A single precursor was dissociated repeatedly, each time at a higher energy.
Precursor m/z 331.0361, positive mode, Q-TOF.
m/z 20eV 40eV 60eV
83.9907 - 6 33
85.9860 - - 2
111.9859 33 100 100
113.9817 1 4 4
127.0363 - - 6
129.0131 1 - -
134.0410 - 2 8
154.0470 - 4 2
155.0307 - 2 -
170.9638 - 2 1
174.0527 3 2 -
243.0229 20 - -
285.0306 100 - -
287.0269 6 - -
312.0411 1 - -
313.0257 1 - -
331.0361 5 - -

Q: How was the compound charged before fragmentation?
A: [M+H]+
Q: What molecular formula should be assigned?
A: C13H9F3N2O3S
Q: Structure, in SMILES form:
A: O=C(NC(C(=O)O)c1ccccc1C(F)(F)F)c1cscn1
